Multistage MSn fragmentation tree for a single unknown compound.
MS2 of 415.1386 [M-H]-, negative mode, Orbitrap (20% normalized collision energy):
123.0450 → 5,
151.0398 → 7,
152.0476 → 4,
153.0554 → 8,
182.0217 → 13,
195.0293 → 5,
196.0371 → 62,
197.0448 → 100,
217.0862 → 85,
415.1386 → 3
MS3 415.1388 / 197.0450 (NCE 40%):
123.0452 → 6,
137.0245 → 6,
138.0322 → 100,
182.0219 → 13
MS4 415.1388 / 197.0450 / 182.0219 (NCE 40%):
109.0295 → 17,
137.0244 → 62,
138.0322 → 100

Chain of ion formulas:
C22H23O8-, minus C13H14O3 gives C9H9O5-, minus CH3 gives C8H6O5-
FORMULA	C22H24O8
SMILES	CC=CC1=CC2=C(CO1)C(=O)C(C)(O)C(OC(=O)c1c(O)cc(OC)c(O)c1C)C2
